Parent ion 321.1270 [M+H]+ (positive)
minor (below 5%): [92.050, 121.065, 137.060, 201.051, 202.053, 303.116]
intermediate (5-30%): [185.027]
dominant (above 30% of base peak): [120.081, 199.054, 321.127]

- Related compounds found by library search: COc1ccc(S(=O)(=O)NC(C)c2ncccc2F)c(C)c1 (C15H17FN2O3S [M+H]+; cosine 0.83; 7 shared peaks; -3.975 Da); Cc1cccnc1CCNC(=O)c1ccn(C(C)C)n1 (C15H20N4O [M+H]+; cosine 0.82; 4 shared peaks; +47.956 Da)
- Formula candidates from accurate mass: C16H20N2O3S (+0.8 ppm), C19H16F4 (+2.8 ppm), C13H18F2N2O5 (+4.2 ppm), C12H20N2O8 (-7.0 ppm); 55 CHNOPSFCl formulas within 10 ppm
- Molecular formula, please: C16H20N2O3S
- Label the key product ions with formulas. 202.053 C8H12NO3S+; 185.027 C8H9O3S+; 120.081 C8H10N+
- Structure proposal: O=S(=O)(NC(CC)c1ccccn1)c1ccc(OC)cc1C
- Name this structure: 4-methoxy-2-methyl-N-[(1R)-1-(pyridin-2-yl)propyl]benzene-1-sulfonamide
- Which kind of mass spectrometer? Bruker timsTOF Pro 2
- Collision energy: 20 eV
- CCS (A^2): 172.0
